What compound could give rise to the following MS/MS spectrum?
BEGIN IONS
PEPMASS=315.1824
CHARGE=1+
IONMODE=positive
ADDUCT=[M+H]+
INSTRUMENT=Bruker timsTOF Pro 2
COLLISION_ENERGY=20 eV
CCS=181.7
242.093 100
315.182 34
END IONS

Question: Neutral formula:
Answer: C17H22N4O2
Question: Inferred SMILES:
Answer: Cc1ccc(NC(=O)c2cn[nH]c2C)cc1C(=O)N(C)C(C)C
